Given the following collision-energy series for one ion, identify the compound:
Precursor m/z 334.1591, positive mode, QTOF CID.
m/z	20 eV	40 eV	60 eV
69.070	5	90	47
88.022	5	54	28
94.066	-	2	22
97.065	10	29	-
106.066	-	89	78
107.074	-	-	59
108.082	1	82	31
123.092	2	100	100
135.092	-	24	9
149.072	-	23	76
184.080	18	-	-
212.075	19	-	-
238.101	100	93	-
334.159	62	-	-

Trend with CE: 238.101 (C11H16N3OS+) dominant early, 123.092 (C7H11N2+) dominant late.
1. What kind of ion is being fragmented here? [M+H]+
2. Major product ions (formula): 238.101 C11H16N3OS+; 212.075 C10H14NO2S+; 184.080 C9H14NOS+; 149.072 C8H9N2O+; 135.092 C8H11N2+; 123.092 C7H11N2+; 108.082 C7H10N+; 107.074 C7H9N+
3. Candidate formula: C17H23N3O2S
4. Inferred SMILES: Cc1ccc(CNC(=O)C2CSCN2C(=O)C2CCCC2)cn1
